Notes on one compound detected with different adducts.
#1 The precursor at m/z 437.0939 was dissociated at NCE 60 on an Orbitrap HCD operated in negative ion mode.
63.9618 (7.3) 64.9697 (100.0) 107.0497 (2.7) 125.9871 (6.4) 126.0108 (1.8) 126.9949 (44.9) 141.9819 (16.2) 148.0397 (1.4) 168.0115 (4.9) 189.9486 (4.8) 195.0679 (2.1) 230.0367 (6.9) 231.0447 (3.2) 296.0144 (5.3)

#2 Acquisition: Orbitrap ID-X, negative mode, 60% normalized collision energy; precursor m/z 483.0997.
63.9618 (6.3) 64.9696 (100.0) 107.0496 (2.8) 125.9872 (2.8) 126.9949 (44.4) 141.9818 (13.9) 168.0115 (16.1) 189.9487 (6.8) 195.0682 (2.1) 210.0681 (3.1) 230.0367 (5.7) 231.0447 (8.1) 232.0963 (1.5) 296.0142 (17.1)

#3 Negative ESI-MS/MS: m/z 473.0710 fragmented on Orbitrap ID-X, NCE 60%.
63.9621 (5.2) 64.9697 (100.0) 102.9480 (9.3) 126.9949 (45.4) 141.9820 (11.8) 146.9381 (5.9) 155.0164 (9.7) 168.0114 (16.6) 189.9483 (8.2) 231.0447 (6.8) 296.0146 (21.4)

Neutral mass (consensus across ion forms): 438.1012 from 437.0939 as [M-H]-, 438.1015 from 483.0997 as [M+HCOO]-, 438.1016 from 473.0710 as [M+Cl]-
Q: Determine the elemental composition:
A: C20H23ClN2O5S
Q: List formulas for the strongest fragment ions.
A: from the [M+Cl]- precursor, 296.0146 C13H11ClNO3S-; 126.9949 C6H4ClO-; 64.9697 HO2S-; 63.9621 O2S-
Q: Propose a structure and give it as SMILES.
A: O=C(COc1ccc(S(=O)(=O)NCc2ccccc2)cc1Cl)NCC1CCCO1
